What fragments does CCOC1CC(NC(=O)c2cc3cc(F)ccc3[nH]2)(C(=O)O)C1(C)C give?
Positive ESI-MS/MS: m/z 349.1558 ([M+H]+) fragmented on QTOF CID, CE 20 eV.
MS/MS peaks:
tall (>30%) | 142.1235 [C8H16NO+] 162.0358 [C9H5FNO+] 303.1511 [C17H20FN2O2+]
medium (5-30%) | 285.1043 [C16H14FN2O2+] 331.1459 [C18H20FN2O3+] 349.1565 [C18H22FN2O4+]
short (<5%) | 96.0814 [C6H10N+] 124.0763 188.1289 [C9H18NO3+] 231.0576 [C12H8FN2O2+] 257.1093 [C15H14FN2O+]
